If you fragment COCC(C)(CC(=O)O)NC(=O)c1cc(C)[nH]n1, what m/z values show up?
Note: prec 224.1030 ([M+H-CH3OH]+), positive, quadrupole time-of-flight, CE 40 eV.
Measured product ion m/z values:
[
(71.0484;0.07) "C4H7O+"
(99.0445;0.39) "C5H7O2+"
(108.0563;0.41) "C5H6N3+"
(109.0403;1.00) "C5H5N2O+"
(109.0766;0.18)
(136.0874;0.13) "C7H10N3+"
(164.0823;0.04) "C8H10N3O+"
]
